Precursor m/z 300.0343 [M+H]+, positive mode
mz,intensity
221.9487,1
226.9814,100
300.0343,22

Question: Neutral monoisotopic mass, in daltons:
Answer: 299.0269
Question: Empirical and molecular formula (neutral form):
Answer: C11H14BrN3O2
Question: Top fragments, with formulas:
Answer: 226.9814 C8H8BrN2O+
Question: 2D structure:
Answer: CN(C)c1ncc(Br)cc1C(=O)N1CC(O)C1
Question: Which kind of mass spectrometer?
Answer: Orbitrap ID-X
Question: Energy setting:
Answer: NCE 20%
